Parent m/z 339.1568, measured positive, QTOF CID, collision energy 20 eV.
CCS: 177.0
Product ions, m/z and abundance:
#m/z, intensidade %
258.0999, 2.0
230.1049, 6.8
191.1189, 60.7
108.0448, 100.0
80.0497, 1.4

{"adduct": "[M+H]+", "formula": "C17H18N6O2", "smiles": "Cn1cccc1C(=O)N1CCCCC1c1nc(-c2ncccn2)no1"}
